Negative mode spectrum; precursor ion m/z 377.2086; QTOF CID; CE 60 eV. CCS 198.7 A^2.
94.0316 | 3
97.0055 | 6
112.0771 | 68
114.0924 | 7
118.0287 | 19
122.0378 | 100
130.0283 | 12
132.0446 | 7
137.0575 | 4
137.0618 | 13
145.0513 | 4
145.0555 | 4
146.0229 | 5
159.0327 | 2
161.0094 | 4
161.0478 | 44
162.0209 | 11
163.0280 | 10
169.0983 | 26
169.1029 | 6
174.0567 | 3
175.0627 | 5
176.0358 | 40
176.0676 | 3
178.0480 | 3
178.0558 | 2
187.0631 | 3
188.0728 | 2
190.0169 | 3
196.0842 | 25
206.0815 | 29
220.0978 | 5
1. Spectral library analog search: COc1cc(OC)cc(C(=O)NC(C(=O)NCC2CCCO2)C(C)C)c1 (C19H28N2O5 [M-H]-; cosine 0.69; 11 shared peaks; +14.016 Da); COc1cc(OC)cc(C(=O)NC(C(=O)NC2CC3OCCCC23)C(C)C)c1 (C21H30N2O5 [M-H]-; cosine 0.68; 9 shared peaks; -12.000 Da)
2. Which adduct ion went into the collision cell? [M-H]-
3. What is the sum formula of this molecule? C20H30N2O5
4. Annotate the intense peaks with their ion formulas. 206.0815 C11H12NO3-; 196.0842 C9H12N2O3-; 169.0983 C8H13N2O2-; 162.0209 C8H4NO3-; 137.0618 C8H9O2-; 122.0378 C7H6O2-; 118.0287 C7H4NO-; 112.0771 C6H10NO-
5. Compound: 2-[(3,5-dimethoxyphenyl)formamido]-N-(2-hydroxycyclohexyl)-3-methylbutanamide
6. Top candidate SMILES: COc1cc(OC)cc(C(=O)NC(C(=O)NC2CCCCC2O)C(C)C)c1
